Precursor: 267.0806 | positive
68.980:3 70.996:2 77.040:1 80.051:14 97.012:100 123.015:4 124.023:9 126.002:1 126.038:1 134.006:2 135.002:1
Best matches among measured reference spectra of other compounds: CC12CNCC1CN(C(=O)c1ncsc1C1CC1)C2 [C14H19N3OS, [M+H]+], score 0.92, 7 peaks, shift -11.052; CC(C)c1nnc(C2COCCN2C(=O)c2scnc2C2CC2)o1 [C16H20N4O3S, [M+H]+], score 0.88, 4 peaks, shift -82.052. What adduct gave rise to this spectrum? [M+H]+. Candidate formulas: C12H14N2O3S (+3.0 ppm), C10H16F2N2S2 (+3.9 ppm), C9H13ClF2N4O (-4.8 ppm), C12H14F4S (-7.2 ppm); 33 CHNOPSFCl formulas within 10 ppm. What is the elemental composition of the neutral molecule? C12H14N2O3S. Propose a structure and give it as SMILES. O=C(O)CN(C(=O)c1scnc1C1CC1)C1CC1. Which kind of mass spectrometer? Bruker timsTOF Pro 2. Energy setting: 60 eV. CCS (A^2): 157.3.
